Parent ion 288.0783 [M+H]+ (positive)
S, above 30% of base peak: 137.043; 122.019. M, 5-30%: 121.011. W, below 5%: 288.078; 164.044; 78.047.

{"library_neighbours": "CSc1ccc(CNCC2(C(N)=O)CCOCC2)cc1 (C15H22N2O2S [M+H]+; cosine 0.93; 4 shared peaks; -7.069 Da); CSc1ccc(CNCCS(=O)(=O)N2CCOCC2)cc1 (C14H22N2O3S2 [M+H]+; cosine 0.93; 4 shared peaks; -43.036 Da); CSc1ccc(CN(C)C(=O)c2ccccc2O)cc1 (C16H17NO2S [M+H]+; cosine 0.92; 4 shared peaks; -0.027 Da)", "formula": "C12H12F3N3S", "smiles": "CSc1ccc(CNc2nc(C(F)(F)F)c[nH]2)cc1", "instrument": "Bruker timsTOF Pro 2", "collision_energy": "20/40/60 eV combined", "ccs": "162.0"}
